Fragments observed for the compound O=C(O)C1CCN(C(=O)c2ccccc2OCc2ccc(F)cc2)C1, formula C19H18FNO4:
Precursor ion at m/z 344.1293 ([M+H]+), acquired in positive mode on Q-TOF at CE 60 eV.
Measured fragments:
strong (>30%): 109.045 [C7H6F+]
medium (5-30%): 83.029
Collision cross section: 176.5
